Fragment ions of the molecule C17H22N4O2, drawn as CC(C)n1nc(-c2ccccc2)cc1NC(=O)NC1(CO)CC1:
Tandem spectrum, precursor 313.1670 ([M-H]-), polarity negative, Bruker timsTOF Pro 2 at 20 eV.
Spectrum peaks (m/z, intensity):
(112.0399,74) C5H6NO2-
(158.0722,50) C9H8N3-
(200.1200,100) C12H14N3-
(313.1710,8)
